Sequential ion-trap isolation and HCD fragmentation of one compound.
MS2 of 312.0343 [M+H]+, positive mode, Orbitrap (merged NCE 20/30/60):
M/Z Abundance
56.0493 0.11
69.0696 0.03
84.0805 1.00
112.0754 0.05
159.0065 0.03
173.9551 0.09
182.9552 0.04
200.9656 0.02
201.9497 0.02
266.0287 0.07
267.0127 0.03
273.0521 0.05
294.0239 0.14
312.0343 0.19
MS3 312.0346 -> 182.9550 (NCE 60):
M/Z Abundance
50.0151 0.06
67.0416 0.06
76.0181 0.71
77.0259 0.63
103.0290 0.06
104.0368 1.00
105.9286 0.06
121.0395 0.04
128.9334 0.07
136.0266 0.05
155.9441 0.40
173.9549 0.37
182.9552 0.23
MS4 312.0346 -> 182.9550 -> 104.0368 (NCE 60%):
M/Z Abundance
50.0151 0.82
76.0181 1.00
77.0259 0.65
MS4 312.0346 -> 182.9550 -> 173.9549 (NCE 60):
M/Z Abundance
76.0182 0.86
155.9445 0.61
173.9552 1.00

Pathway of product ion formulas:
C12H15BrN3O2+ -(C6H11NO2)-> C6H4BrN2+ -(Br)-> C6H4N2+
{"formula": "C12H14BrN3O2", "smiles": "O=C(NC1CCCCNC1=O)c1ccc(Br)cn1"}
